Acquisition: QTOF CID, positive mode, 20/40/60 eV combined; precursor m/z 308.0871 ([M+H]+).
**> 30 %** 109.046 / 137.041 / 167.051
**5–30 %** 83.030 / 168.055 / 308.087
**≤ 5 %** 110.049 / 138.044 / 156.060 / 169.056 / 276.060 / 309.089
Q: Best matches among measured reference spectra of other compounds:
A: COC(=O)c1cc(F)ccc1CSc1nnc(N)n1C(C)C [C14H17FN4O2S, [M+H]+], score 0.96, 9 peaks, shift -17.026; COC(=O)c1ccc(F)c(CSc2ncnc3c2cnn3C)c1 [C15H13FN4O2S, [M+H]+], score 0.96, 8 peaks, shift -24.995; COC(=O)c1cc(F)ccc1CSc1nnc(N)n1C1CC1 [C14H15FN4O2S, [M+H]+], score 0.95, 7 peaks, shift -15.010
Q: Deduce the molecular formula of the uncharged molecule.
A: C14H14FN3O2S
Q: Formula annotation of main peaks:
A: 167.051 C9H8FO2+; 137.041 C8H6FO+; 109.046 C7H6F+
Q: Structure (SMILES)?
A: n1cn(C2CC2)c(SCc2ccc(F)cc2C(=O)OC)n1
Q: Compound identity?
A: methyl 2-{[(4-cyclopropyl-4H-1,2,4-triazol-3-yl)sulfanyl]methyl}-5-fluorobenzoate
